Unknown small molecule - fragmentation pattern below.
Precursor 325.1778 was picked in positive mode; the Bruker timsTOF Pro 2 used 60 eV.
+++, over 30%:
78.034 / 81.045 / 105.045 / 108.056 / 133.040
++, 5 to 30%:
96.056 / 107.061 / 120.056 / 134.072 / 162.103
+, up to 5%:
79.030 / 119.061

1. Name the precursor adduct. [M+H]+
2. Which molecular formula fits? C17H20N6O
3. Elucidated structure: CN(CC1CCCN1c1cccnn1)C(=O)c1cc(C#N)cn1C
